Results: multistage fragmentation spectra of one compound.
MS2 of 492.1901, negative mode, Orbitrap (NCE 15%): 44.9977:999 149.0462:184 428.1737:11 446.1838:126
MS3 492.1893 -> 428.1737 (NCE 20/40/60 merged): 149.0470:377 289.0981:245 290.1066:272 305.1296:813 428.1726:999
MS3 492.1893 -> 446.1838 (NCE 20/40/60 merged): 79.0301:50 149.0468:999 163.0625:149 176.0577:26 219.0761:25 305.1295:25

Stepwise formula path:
C25H26N5O6- -(CH4O3)-> C24H22N5O3-
C25H26N5O6- -(CH2O2)-> C24H24N5O4-
{"adduct": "[M+HCOO]-", "formula": "C24H25N5O4", "smiles": "COc1cccc(C(O)CN(Cc2ccccc2)C(=O)Cn2cnc3c(cnn3C)c2=O)c1"}
